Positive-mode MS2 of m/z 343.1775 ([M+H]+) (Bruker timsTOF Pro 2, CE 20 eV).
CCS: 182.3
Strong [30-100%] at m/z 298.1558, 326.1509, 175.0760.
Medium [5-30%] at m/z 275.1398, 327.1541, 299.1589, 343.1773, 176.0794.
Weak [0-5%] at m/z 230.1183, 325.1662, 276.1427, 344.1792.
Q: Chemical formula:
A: C18H22N4O3
Q: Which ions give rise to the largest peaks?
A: 326.1509 C18H20N3O3+, 298.1558 C17H20N3O2+, 175.0760 C11H11O2+
Q: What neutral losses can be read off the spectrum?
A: H3N (ammonia) to 326.1509; CH3NO (formamide (or NH3 + CO)) to 298.1558
Q: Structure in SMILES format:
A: CC(Cn1cccn1)(NC(=O)c1cccc2c1OCC2(C)C)C(N)=O
